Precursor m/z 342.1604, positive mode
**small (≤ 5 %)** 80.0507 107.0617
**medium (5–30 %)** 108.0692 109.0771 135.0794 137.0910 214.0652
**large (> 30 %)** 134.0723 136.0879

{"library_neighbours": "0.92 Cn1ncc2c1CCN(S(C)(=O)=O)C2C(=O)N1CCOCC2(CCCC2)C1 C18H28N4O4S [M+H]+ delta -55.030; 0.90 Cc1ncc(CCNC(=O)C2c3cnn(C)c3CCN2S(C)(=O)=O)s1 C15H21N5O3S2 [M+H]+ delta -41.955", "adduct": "[M+H]+", "formula": "C14H23N5O3S", "fragments": "214.0652 C8H12N3O2S+, 136.0879 C7H10N3+, 134.0723 C7H8N3+, 109.0771 C6H9N2+, 108.0692 C6H8N2+", "groups": "amide, tertiary amine, sulfonamide, piperazine, pyrazole", "smiles": "CN1CCN(C(=O)C2c3cnn(C)c3CCN2S(C)(=O)=O)CC1", "name": "1-{5-methanesulfonyl-1-methyl-1H,4H,5H,6H,7H-pyrazolo[4,3-c]pyridine-4-carbonyl}-4-methylpiperazine", "instrument": "Bruker timsTOF Pro 2", "collision_energy": "60 eV", "ccs": "172.9"}
